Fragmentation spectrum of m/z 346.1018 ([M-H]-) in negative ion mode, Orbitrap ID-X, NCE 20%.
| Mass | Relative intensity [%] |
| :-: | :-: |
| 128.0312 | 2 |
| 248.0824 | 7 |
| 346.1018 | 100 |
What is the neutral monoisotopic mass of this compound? 347.1092
Formula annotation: C20H17N3OS
Which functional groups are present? amide; benzene ring; thiophene; imidazole
Translate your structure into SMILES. Cc1ccc2nc(-c3ccc(NC(=O)Cc4cccs4)cc3)[nH]c2c1
Known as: N-[4-(5-methyl-1H-benzimidazol-2-yl)phenyl]-2-(2-thienyl)acetamide
